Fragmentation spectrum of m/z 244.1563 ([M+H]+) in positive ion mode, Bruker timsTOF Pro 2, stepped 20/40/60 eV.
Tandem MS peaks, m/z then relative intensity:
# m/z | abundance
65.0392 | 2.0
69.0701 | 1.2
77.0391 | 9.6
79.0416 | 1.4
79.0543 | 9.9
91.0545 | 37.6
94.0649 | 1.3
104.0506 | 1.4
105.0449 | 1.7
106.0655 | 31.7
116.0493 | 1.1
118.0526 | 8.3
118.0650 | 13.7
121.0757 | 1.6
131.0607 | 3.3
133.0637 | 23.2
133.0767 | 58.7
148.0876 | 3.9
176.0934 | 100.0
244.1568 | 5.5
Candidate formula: C13H17N5
Enter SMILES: Cc1ccc(-n2nnnc2NC2CCCC2)cc1
What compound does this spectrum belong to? N-cyclopentyl-1-(4-methylphenyl)-1H-1,2,3,4-tetrazol-5-amine
